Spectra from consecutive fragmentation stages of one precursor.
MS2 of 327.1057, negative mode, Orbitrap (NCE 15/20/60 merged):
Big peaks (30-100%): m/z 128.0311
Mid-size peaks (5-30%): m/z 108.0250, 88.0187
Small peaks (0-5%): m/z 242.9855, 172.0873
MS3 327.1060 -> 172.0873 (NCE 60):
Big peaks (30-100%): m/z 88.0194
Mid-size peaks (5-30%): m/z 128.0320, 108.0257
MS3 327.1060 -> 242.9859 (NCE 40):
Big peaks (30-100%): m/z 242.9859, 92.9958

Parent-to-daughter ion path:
C17H13F2N4O- -(C7H3F2NO)-> C10H10N3-
1. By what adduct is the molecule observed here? [M-H]-
2. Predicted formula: C17H14F2N4O
3. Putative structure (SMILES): Cn1ncc(NC(=O)Nc2ccc(F)cc2F)c1-c1ccccc1
